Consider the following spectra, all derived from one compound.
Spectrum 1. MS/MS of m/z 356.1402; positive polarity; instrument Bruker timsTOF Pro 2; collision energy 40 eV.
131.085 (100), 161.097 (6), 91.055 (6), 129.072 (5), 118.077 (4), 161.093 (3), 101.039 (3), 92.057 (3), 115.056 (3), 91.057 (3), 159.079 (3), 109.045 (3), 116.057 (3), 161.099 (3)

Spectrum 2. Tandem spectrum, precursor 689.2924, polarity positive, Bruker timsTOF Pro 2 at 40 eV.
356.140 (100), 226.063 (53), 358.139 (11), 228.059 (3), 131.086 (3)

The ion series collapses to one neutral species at 333.1510 from 356.1402 as [M+Na]+, 333.1516 from 689.2924 as [2M+Na]+.
Formula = C17H23N3O2S
Fragments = from the [2M+Na]+ precursor, 356.140 C17H23N3NaO2S+, 228.059 C12H10N3S+
Name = N-(5-methyl-2,3-dihydro-1H-inden-1-yl)-1-(2-methylpropyl)-1H-pyrazole-4-sulfonamide
Smiles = Cc1ccc2c(c1)CCC2NS(=O)(=O)c1cnn(CC(C)C)c1
